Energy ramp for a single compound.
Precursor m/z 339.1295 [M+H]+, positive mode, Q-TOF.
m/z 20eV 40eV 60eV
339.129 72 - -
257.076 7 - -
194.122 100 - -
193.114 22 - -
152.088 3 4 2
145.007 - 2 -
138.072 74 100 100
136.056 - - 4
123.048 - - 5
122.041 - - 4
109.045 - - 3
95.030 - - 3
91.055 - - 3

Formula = C15H19FN4O2S
Smiles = CC1CN(c2cccc(F)c2)CCN1S(=O)(=O)c1cnn(C)c1
